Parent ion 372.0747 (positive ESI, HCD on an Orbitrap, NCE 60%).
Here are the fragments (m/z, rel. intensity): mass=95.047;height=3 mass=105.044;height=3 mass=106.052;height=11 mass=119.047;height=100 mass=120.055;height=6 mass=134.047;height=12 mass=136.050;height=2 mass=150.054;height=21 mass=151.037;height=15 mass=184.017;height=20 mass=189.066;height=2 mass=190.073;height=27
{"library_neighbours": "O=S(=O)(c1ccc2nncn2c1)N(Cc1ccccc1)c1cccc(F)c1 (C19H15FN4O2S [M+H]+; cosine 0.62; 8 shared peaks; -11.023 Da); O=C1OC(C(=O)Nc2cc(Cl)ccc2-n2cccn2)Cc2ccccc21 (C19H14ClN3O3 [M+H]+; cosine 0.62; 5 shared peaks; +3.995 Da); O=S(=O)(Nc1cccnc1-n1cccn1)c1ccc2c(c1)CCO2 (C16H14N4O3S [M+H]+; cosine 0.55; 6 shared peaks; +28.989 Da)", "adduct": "[M+H]+", "neutral_mass": "371.0688", "candidate_formulas": "C9H16ClFN7O4P (+0.1 ppm), C13H17ClF3N3O2S (-2.1 ppm), C12H6F5N9 (+2.1 ppm), C12H18FNO9S (-3.3 ppm), C16H13N5O4S (-3.8 ppm); 66 CHNOPSFCl formulas within 5 ppm", "formula": "C16H13N5O4S", "fragments": "184.017 C6H6N3O2S+, 150.054 C8H8NO2+, 120.055 C6H6N3+, 119.047 C6H5N3+", "smiles": "N#CCN(c1ccc2c(c1)OCCO2)S(=O)(=O)c1ccc2nncn2c1", "name": "N-(CYANOMETHYL)-N-(2,3-DIHYDRO-1,4-BENZODIOXIN-6-YL)-[1,2,4]TRIAZOLO[4,3-A]PYRIDINE-6-SULFONAMIDE"}
